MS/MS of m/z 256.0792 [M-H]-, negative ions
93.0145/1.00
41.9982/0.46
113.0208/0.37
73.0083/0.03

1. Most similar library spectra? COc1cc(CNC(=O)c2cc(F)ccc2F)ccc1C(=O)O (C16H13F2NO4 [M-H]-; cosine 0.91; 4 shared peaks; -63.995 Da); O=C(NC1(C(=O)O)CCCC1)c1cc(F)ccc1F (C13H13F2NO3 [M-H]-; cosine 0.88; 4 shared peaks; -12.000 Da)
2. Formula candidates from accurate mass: C12H13F2NO3 (+0.5 ppm), C9H18Cl2FN3 (+1.1 ppm), C7H19N3O3S2 (-1.2 ppm), C10H15F4NS (+1.3 ppm), C9H20ClNO3S (+4.8 ppm); 12 CHNOPSFCl formulas within 5 ppm
3. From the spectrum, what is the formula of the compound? C12H13F2NO3
4. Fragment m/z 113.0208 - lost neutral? C6H9NO3
5. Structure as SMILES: O=C(O)CCCCNC(=O)c1cc(F)ccc1F
6. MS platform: Orbitrap ID-X
7. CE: NCE 60%
